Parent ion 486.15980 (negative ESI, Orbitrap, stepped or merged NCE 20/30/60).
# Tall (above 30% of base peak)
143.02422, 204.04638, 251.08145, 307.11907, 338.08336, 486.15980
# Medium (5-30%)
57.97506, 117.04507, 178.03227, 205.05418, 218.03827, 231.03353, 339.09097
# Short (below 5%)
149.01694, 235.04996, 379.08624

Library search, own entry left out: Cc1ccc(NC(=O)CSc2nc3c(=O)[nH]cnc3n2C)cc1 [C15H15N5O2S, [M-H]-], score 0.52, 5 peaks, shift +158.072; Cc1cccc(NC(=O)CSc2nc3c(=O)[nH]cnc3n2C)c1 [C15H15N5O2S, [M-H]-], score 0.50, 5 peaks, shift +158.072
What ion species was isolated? [M-H]-
What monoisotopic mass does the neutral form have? 487.1678
Formulas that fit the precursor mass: C26H25N5O3S (-1.5 ppm), C19H30N5O6PS (+3.4 ppm), C17H34Cl2F3N3O3S (+4.3 ppm), C22H26F4N3O3P (+4.7 ppm); 151 CHNOPSFCl formulas within 5 ppm
Chemical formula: C26H25N5O3S
Note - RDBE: 17
Propose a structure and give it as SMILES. COc1ccccc1C(=O)Nc1ccc(-c2nnc(SCC(=O)Nc3ccc(C)cc3)n2C)cc1
